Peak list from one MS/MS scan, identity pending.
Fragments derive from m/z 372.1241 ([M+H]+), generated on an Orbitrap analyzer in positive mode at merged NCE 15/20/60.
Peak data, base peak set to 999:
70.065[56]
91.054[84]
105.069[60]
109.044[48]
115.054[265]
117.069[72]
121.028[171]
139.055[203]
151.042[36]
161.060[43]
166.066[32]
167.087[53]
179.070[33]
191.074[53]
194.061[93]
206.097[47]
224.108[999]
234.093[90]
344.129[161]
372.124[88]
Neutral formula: C20H18FNO5
Assigned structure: CCC1Oc2ccccc2C(=O)N(CC(=O)c2cc(F)ccc2OC)C1=O
